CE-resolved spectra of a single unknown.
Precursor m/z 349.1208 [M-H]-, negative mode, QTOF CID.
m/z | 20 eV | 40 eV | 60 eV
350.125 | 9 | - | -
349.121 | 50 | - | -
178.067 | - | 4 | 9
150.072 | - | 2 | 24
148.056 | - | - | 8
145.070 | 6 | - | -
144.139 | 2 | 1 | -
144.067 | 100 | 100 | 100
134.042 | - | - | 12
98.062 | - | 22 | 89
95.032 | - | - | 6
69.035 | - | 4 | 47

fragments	150.072 C9H9FN-, 144.067 C6H10NO3-, 134.042 C8H5FN-, 98.062 C5H8NO-, 69.035 C4H5O-
formula	C17H19FN2O5
smiles	O=C(C1CCN(c2ccc(F)cc2)C1=O)N1CCC(O)(C(=O)O)CC1
name	1-[1-(4-fluorophenyl)-2-oxopyrrolidine-3-carbonyl]-4-hydroxypiperidine-4-carboxylic acid
